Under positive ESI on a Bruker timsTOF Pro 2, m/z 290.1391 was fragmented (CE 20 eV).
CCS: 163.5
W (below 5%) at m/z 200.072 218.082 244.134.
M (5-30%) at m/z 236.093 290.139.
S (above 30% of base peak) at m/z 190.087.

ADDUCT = [M+H]+
NEUTRAL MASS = 289.1314
FORMULA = C16H19NO4
FRAGMENTS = 236.093 C12H14NO4+, 200.072 C12H10NO2+, 190.087 C11H12NO2+
GROUPS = ester, lactam, alcohol, benzene ring
SMILES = CC(O)(CN1Cc2ccccc2C1=O)C(=O)OCC1CC1
